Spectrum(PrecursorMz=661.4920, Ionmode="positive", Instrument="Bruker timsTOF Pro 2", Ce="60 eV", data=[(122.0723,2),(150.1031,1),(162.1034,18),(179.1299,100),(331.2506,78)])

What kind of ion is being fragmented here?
[2M+H]+
Elemental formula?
C19H30N4O
Assigned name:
N-[(4,5-dicyclopropyl-4H-1,2,4-triazol-3-yl)methyl]-2-(2,2-dimethylcyclohexyl)acetamide
Enter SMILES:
CC1(C)CCCCC1CC(=O)NCc1nnc(C2CC2)n1C1CC1
